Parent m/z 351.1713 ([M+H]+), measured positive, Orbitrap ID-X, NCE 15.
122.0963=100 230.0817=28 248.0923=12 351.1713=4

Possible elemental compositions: C14H22N8OS (+0.8 ppm), C21H22N2O3 (+2.8 ppm), C19H19FN6 (-4.3 ppm); 30 CHNOPSFCl formulas within 5 ppm. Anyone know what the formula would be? C21H22N2O3. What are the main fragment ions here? 230.0817 C13H12NO3+; 122.0963 C8H12N+. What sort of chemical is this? Benzenoids > Benzene and substituted derivatives > Anilides. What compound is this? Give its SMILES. CCc1cccc2c1c(O)c(C(=O)N(CC)c1ccccc1)c(=O)n2C. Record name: Paquinimod.
